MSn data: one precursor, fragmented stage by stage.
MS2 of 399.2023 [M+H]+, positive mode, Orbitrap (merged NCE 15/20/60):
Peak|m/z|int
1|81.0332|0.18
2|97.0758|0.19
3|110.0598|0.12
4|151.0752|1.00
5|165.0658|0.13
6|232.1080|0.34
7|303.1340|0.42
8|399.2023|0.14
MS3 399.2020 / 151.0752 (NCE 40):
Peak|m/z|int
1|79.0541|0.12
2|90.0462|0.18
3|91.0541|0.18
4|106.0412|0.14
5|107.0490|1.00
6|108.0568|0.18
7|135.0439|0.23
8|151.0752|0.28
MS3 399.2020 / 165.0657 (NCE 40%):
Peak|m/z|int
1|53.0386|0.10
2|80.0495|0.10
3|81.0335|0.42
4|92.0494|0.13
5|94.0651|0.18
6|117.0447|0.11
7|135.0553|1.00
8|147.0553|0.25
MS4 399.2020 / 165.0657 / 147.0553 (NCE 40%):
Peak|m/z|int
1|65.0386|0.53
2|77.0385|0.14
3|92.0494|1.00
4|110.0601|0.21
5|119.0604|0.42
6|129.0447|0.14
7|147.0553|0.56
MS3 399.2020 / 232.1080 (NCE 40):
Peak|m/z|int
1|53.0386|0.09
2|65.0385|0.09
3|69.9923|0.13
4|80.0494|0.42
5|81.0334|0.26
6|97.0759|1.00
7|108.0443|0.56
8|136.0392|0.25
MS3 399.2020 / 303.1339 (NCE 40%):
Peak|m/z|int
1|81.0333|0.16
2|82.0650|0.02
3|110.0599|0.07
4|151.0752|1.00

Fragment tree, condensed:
C21H27N4O4+, minus C12H16N4O2 gives C9H11O2+
C21H27N4O4+, minus C13H18N2O2 gives C8H9N2O2+, minus H2O gives C8H7N2O+
C21H27N4O4+, minus C9H13NO2 gives C12H14N3O2+
C21H27N4O4+, minus C5H8N2 gives C16H19N2O4+
- What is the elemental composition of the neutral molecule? C21H26N4O4
- Which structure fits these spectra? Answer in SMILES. COc1ccc(CNC(=O)NCC(c2ccco2)n2nc(C)cc2C)cc1OC
